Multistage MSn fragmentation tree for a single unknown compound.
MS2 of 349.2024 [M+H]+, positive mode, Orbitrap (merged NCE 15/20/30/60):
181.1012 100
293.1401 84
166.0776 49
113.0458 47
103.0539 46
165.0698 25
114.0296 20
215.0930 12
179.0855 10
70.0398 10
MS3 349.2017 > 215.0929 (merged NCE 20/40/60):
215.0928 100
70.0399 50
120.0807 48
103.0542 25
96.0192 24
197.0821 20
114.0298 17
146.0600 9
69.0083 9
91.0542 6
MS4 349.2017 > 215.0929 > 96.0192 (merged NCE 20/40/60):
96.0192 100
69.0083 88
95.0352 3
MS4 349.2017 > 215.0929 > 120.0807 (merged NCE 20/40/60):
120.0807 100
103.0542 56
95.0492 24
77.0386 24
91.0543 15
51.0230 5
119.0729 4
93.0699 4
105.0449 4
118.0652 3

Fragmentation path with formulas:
C21H25N4O+ -(C10H14)-> C11H11N4O+ -(C8H9N)-> C3H2N3O+
C21H25N4O+ -(C10H14)-> C11H11N4O+ -(C3HN3O)-> C8H10N+
FORMULA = C21H24N4O
NAME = 1-tert-butyl-N-(2,2-diphenylethyl)-1H-1,2,4-triazole-3-carboxamide
SMILES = CC(C)(C)n1cnc(C(=O)NCC(c2ccccc2)c2ccccc2)n1
